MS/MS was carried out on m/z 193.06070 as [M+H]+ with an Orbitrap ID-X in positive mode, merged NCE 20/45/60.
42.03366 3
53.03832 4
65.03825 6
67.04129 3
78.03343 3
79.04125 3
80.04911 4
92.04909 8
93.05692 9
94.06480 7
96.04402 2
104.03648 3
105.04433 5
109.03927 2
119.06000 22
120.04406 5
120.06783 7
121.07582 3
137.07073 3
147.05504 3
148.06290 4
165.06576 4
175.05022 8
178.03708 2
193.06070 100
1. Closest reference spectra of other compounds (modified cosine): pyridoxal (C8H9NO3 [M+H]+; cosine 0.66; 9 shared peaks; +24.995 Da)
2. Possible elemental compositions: C9H8N2O3 (-0.4 ppm), C7H10F2N2S (+0.8 ppm)
3. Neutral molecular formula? C9H8N2O3
4. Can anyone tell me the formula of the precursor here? C9H9N2O3+
5. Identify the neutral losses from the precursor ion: H2O (water) to 175.05022; CO (carbon monoxide) to 165.06576
6. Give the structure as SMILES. Cn1cc(-c2ccc(C(=O)O)o2)cn1
